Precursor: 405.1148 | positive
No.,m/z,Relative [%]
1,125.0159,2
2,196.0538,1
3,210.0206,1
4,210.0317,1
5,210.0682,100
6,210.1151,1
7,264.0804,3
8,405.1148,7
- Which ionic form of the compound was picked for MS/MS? [M+H]+
- Monoisotopic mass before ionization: 404.1074
- Formula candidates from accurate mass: C19H21ClN4O2S (+0.4 ppm), C11H16F4N6O6 (+1.9 ppm), C21H22Cl2N2O2 (+4.2 ppm), C11H18FN10O2PS (+4.6 ppm); 104 CHNOPSFCl formulas within 5 ppm
- Formula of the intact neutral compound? C19H21ClN4O2S
- Give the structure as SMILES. c1ccc(Cl)c(CNC(=O)CCCSc2ccc(NC(=O)C3CC3)nn2)c1
- Instrument: Orbitrap ID-X
- Which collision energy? 20% (normalized)
